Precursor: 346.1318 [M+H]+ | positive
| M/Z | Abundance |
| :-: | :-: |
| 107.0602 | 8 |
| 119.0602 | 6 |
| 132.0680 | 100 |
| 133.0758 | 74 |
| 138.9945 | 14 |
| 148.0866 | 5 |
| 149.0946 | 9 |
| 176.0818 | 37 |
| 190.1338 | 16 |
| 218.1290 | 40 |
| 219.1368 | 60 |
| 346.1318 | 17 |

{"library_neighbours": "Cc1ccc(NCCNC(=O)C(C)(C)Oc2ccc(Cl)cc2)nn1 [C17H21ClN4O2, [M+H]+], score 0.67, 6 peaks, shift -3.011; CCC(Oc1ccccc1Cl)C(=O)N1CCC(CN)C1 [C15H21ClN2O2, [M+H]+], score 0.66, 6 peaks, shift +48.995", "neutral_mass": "345.1244", "candidate_formulas": "C18H20ClN3O2 (+0.3 ppm), C13H17F2N5O4 (-1.0 ppm), C14H21FN3O4P (-2.5 ppm); 31 CHNOPSFCl formulas within 5 ppm", "formula": "C18H20ClN3O2", "smiles": "CC(C)(Oc1ccc(Cl)cc1)C(=O)NC1CN(c2ccccn2)C1", "instrument": "Orbitrap ID-X", "collision_energy": "NCE 30%"}
